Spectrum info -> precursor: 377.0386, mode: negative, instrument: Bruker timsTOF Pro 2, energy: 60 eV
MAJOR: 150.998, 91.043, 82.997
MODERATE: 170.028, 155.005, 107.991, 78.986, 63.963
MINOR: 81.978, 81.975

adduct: [M-H]-
formula: C15H14N4O4S2
smiles: CS(=O)(=O)c1cccc(NC(=O)NCc2noc(-c3cccs3)n2)c1
